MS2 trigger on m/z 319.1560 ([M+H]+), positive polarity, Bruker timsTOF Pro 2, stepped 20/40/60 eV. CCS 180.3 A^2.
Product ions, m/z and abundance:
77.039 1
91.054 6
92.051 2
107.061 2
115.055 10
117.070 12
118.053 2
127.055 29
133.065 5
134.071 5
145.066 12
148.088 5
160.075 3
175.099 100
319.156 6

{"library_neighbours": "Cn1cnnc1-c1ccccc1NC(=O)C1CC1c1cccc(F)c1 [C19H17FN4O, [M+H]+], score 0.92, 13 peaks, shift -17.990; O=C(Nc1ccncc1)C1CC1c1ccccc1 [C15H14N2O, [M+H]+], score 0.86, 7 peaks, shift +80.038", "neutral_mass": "318.1481", "formula": "C19H18N4O", "diagnostic_ions": "91.054 = benzyl/tropylium", "smiles": "c1(-c2nncn2C)ccccc1NC(=O)C1CC1c1ccccc1"}
